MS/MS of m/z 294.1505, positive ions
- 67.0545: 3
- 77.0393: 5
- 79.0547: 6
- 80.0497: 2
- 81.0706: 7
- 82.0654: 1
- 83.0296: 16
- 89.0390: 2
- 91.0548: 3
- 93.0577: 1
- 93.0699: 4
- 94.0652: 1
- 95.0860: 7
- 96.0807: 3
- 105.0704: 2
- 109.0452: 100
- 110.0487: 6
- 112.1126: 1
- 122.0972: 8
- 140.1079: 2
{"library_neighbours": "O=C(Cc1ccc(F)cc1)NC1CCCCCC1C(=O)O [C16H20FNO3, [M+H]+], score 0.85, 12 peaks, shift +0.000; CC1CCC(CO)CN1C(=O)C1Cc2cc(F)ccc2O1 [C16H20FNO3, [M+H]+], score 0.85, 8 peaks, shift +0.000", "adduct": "[M+H]+", "formula": "C16H20FNO3", "diagnostic_ions": "109.0452 = fluorobenzyl; 91.0548 = benzyl/tropylium", "smiles": "O=C(O)CCC1CCN(C(=O)Cc2cccc(F)c2)CC1", "instrument": "Bruker timsTOF Pro 2", "collision_energy": "60 eV", "ccs": "171.8"}
